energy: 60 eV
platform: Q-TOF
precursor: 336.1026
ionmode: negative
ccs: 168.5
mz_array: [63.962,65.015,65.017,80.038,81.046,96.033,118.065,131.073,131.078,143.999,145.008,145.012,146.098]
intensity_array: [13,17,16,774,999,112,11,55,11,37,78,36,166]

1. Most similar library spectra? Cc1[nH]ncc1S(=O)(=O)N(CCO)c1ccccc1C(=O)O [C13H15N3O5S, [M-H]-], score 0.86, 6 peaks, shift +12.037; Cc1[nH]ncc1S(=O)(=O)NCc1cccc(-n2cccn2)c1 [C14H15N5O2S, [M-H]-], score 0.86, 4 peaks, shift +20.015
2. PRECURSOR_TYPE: [M-H]-
3. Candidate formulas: C9H18F3N3O7 (+0.6 ppm), C15H19N3O4S (+0.7 ppm), C11H23F3NO3PS (+3.1 ppm), C9H21F2N3O6S (-6.0 ppm), C11H21ClN5O3P (+8.4 ppm); 67 CHNOPSFCl formulas within 10 ppm
4. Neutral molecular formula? C15H19N3O4S
5. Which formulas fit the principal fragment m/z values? 146.098 C10H12N-; 81.046 C4H5N2-; 80.038 C4H4N2-
6. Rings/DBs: 8
7. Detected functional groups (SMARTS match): carboxylic acid; aniline nitrogen; sulfonamide; benzene ring; pyrazole
8. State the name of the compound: 2-{[4-(5-methyl-1H-pyrazole-4-sulfonamido)phenyl]methyl}butanoic acid
9. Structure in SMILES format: n1cc(S(=O)(=O)Nc2ccc(CC(CC)C(=O)O)cc2)c(C)[nH]1
